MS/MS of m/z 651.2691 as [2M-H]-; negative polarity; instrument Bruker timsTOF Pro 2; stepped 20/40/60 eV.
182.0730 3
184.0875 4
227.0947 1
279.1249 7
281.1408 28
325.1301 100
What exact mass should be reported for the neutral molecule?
326.1379
Formula:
C17H18N4O3
DBE:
11
Record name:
1-{3-[(6-methylpyridazin-3-yl)amino]benzoyl}pyrrolidine-3-carboxylic acid
What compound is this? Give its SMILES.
Cc1ccc(Nc2cccc(C(=O)N3CCC(C(=O)O)C3)c2)nn1
